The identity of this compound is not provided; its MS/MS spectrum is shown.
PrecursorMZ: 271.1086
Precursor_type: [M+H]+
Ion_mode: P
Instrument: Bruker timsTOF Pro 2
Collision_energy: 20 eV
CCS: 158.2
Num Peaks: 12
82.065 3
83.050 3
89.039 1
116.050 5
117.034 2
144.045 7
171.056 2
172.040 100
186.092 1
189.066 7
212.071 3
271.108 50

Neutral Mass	270.1004
Precursor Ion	C15H15N2O3+
Fragments	189.066 C10H9N2O2+; 172.040 C10H6NO2+; 144.045 C9H6NO+
Formula	C15H14N2O3
Rdbe	10
Groups	amide; benzene ring; morpholine
Smiles	O=C(c1ocnc1-c1ccccc1)N1C2COCC1C2
